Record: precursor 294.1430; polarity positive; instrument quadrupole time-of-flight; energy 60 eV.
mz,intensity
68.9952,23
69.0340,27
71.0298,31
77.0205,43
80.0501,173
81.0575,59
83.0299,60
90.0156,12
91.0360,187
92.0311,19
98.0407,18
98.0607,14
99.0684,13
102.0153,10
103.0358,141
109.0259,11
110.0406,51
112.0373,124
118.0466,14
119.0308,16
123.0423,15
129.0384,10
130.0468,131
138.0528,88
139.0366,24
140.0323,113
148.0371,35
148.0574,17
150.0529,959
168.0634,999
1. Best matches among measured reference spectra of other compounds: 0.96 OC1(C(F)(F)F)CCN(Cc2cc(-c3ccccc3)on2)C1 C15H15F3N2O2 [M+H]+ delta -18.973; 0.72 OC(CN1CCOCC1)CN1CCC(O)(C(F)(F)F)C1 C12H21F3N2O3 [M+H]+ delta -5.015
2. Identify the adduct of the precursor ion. [M+H]+
3. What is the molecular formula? C12H18F3N3O2
4. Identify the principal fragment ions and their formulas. 168.0634 C6H9F3NO+, 150.0529 C6H7F3N+, 140.0323 C4H5F3NO+, 138.0528 C5H7F3N+, 130.0468 C6H6F2N+, 112.0373 C3H5F3N+, 103.0358 C5H5F2+, 91.0360 C4H5F2+
5. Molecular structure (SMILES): CC(C)(C)c1noc(CN2CCC(O)(C(F)(F)F)C2)n1
